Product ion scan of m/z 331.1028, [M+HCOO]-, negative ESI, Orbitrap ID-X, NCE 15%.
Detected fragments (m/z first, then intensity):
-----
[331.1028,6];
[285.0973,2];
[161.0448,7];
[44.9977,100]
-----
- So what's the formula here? C13H18O7
- What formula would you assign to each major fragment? 161.0448 C6H9O5-, 44.9977 CHO2-
- Can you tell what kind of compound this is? Organooxygen compounds
- NP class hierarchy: Shikimates and Phenylpropanoids > Phenylpropanoids (C6-C3)
- Compound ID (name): Methylarbutin
- SMILES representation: COc1ccc(OC2OC(CO)C(O)C(O)C2O)cc1
- What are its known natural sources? Arctostaphylos uva-ursi
